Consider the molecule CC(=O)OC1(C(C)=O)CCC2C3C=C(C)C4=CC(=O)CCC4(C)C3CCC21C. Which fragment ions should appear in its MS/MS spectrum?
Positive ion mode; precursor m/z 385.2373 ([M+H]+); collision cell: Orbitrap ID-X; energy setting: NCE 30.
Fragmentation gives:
strong (>30%): 224.1558 265.1944 267.1739 282.1976
medium (5-30%): 161.0959 169.1013 175.1116 183.1167 187.1116 211.1483 223.1478 225.1637 237.1634 241.1584 249.1633 255.1739 281.1896 283.2053 307.2050 325.2157
